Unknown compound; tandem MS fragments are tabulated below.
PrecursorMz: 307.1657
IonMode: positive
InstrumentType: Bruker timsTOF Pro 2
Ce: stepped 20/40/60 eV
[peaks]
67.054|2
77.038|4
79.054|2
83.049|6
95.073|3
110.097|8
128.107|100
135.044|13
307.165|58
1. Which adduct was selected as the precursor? [M+H]+
2. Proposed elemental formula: C16H22N2O4
3. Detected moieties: amide, alcohol, tertiary amine, benzene ring, piperidine
4. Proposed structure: O=C(CN1CCC(CO)CC1)NCc1cccc2c1OCO2
